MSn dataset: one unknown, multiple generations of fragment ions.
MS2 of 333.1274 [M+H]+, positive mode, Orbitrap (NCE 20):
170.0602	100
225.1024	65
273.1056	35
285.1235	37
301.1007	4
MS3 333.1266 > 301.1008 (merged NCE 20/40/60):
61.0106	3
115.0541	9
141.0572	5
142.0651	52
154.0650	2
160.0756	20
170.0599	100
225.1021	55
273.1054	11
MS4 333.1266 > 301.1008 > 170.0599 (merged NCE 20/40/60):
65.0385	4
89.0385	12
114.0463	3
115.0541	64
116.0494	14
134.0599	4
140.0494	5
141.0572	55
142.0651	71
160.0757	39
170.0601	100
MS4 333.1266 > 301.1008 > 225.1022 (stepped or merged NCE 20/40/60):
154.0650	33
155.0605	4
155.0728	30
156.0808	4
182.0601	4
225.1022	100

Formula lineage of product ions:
C17H21N2O3S+ -(CH4O)-> C16H17N2O2S+ -(C5H9NOS)-> C11H8NO+
C17H21N2O3S+ -(CH4O)-> C16H17N2O2S+ -(C2H4OS)-> C14H13N2O+
Which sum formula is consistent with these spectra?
C17H20N2O3S
Compound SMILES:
O(C)C(=O)C(CCSC)NC(=O)c1cccc(-n2cccc2)c1
